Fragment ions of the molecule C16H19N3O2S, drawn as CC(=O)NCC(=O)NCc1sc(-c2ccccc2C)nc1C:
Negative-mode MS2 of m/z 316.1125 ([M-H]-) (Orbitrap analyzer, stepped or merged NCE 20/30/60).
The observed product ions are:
41.9981,0.14 [CNO-] 70.9955,0.81 73.0403,0.51 [C2H5N2O-] 97.0404,0.07 [C4H5N2O-] 100.0223,0.20 [C4H6NS-]
115.0510,0.65 [C4H7N2O2-] 127.0510,0.12 [C5H7N2O2-] 157.0441,0.08 [C6H9N2OS-] 188.0540,0.13 [C11H10NS-] 217.0803,0.06 [C12H13N2S-]
274.1017,0.70 [C14H16N3OS-] 316.1116,1.00 [C16H18N3O2S-]
